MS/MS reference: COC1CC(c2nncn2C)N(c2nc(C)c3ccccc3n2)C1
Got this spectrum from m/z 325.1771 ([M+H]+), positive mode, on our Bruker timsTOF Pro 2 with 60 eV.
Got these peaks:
strong at m/z 210.103 [C13H12N3+].
medium at m/z 116.050; 143.061 [C9H7N2+]; 168.069 [C11H8N2+]; 169.077 [C11H9N2+]; 182.085 [C12H10N2+]; 183.092 [C12H11N2+].
weak at m/z 102.034; 118.066; 193.077 [C13H9N2+].
Collision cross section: 174.9
